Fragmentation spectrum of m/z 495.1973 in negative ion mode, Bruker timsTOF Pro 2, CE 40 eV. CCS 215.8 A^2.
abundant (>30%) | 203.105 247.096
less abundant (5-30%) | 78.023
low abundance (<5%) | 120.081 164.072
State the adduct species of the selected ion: [2M-H]-. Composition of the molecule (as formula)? C10H12N6O2. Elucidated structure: O=C(O)C1CCCN(c2ccc3nnnn3n2)C1.
